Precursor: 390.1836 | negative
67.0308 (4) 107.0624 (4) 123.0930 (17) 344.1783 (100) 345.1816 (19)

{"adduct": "[M+HCOO]-", "formula": "C19H24FN3O2", "neutral_losses": "CH2O2 (formic acid from the adduct) to 344.1783", "smiles": "n1(C(C)(C)C)cc(C(=O)NC2(c3cccc(F)c3)CCOCC2)cn1", "instrument": "Bruker timsTOF Pro 2", "collision_energy": "20/40/60 eV combined", "ccs": "195.1"}
